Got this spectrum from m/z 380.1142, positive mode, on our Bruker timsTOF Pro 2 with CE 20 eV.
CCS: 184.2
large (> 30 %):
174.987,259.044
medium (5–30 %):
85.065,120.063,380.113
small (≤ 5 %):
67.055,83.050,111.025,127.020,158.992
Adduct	[M+H]+
Formula	C16H20F3NO4S
Smiles	O=S(=O)(c1ccc(OC2CCOCC2)c(F)c1)N(CC(F)F)C1CC1
